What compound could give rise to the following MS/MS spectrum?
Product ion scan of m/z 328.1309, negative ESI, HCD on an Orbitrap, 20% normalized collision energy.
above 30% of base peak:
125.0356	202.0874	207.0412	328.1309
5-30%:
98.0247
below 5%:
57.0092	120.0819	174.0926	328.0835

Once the [M-H]- adduct is accounted for, M = 328.1309 + 1.0073 = 329.1382 Da.
Only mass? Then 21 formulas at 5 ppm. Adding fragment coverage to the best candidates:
C12H22F3N3O2S -0.9 ppm, 74%
C14H20FN3O5 -1.6 ppm, 100%
C17H19N3O4 +1.9 ppm, 100%
C12H20ClN7O2 +4.5 ppm, 68%
Coverage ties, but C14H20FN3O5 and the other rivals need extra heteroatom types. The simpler C17H19N3O4 is right (+1.9 ppm; RDBE 10).
Fragments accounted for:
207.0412 C9H7N2O4-, loss of C8H11N
202.0874 C12H12NO2-, loss of C5H6N2O2
125.0356 C5H5N2O2-, loss of C12H13NO2
98.0247 C4H4NO2-, loss of C13H14N2O2
What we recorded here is N-(2,4-dimethylphenyl)-4-[2-(2-furoyl)hydrazino]-4-oxobutanamide, with formula C17H19N3O4 and SMILES Cc1ccc(NC(=O)CCC(=O)NNC(=O)c2ccco2)c(C)c1.
